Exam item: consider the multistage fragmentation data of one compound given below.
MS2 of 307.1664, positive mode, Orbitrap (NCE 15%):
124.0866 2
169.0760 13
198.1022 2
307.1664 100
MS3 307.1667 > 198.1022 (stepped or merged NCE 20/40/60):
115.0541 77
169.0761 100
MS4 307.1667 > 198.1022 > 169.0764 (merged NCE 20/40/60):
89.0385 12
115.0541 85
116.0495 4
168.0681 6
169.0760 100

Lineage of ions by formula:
C17H19N6+ -(C5H7N3)-> C12H12N3+ -(CH3N)-> C11H9N2+
So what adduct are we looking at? [M+H]+. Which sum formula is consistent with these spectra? C17H18N6. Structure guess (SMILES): c1(-c2ccc(CN3CC(Cn4cncn4)C3)cc2)cncnc1.
